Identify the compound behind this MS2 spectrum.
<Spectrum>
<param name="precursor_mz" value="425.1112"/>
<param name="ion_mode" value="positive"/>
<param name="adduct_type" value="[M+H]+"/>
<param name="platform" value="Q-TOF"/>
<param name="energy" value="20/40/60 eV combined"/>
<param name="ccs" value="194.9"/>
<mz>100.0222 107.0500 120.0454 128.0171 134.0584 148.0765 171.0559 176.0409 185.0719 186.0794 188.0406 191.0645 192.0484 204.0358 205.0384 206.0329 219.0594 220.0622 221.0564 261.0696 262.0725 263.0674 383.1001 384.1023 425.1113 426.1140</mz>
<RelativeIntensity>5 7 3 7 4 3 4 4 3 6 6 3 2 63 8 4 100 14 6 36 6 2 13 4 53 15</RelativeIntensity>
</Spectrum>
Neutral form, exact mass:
424.1028
Which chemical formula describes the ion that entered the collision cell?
C21H21N4O2S2+
Exercise: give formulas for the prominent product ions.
383.1001 C19H19N4OS2+; 219.0594 C11H11N2OS+; 204.0358 C10H8N2OS+; 188.0406 C10H8N2S+; 176.0409 C9H8N2S+; 134.0584 C8H8NO+; 107.0500 C7H7O+; 100.0222 C4H6NS+
Peak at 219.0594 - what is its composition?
C11H11N2OS+
Neutral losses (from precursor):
C2H2O (ketene) to 383.1001
What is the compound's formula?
C21H20N4O2S2
Ring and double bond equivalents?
14
Functional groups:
amide; methoxy; nitrile; thioether; benzene ring; pyridine; thiazole
2D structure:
c1ccc(N(C(C)=O)c2nc(CSc3nc(C)cc(C)c3C#N)cs2)c(OC)c1
Exam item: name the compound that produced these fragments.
N-(4-{[(3-cyano-4,6-dimethylpyridin-2-yl)sulfanyl]methyl}-1,3-thiazol-2-yl)-N-(2-methoxyphenyl)acetamide
